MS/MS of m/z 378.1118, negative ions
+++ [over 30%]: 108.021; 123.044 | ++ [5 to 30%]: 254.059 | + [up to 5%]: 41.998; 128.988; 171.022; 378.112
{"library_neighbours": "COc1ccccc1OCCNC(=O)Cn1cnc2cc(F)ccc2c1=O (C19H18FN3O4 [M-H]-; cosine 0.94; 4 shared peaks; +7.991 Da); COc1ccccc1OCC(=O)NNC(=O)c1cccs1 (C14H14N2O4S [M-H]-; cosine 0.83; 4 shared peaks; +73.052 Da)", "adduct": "[M-H]-", "formula": "C17H21N3O5S", "precursor_ion": "C17H20N3O5S-", "fragments": "254.059 C10H12N3O3S-", "rdbe": "9", "smiles": "COc1ccccc1OCCNS(=O)(=O)c1cc2n(c1)CCCNC2=O", "instrument": "Orbitrap ID-X", "collision_energy": "stepped or merged NCE 15/20/60"}
